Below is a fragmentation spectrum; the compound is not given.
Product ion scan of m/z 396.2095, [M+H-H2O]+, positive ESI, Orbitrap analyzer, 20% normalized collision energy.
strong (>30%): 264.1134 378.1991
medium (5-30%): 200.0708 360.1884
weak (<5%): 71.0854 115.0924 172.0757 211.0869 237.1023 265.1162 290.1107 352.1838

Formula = C21H28BN3O5
Smiles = CC(C)CC(NC(=O)C(NC(=O)c1cccc(-c2ccccc2)n1)C(C)O)B(O)O
Name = Delanzomib
